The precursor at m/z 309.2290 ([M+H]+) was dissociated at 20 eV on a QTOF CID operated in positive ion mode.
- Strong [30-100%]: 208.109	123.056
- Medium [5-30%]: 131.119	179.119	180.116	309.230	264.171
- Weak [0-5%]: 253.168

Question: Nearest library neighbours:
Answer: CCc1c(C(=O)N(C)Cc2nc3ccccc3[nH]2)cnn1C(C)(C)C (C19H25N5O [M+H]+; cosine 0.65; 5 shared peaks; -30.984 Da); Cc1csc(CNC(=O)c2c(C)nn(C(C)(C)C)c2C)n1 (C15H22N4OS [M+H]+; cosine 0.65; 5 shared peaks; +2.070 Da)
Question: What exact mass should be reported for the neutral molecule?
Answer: 308.2212
Question: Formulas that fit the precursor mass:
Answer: C16H28N4O2 (+1.6 ppm), C14H33N2O3P (-3.8 ppm), C9H25FN10O (+6.6 ppm), C14H27F3N4 (+9.5 ppm); 10 CHNOPSFCl formulas within 10 ppm
Question: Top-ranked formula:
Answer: C16H28N4O2
Question: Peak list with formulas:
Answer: 264.171 C14H22N3O2+, 208.109 C10H14N3O2+, 179.119 C10H15N2O+, 131.119 C6H15N2O+, 123.056 C6H7N2O+
Question: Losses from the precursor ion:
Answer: C2H7N (dimethylamine or ethylamine) to 264.171
Question: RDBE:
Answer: 5
Question: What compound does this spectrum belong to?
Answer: 2-[1-(1-tert-butyl-3,5-dimethyl-1H-pyrazol-4-yl)-N-ethylformamido]-N-ethylacetamide
Question: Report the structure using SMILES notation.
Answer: CCNC(=O)CN(CC)C(=O)c1c(C)nn(C(C)(C)C)c1C
